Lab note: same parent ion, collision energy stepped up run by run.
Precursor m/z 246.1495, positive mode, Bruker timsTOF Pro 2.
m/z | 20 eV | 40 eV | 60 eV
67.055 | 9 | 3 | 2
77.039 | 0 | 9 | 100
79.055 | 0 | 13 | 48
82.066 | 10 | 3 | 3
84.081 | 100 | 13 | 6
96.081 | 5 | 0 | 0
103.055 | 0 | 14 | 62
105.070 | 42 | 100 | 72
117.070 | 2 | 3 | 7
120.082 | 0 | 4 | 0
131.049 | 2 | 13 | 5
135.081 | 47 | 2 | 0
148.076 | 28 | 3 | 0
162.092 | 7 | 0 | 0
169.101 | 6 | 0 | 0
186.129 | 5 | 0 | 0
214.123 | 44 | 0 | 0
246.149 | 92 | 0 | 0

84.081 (C5H10N+) dominates at low energy and 77.039 (C6H5+) at high energy.
Precursor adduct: [M+H-CH3OH]+
Label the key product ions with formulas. 214.123 C14H16NO+; 148.076 C9H10NO+; 135.081 C9H11O+; 131.049 C9H7O+; 105.070 C8H9+; 103.055 C8H7+; 84.081 C5H10N+; 82.066 C5H8N+
Assigned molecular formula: C16H23NO3
Annotation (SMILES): COCc1cccc(CC(=O)NC2CCC2COC)c1
Name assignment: N-[(1R,2S)-2-(methoxymethyl)cyclobutyl]-2-[3-(methoxymethyl)phenyl]acetamide
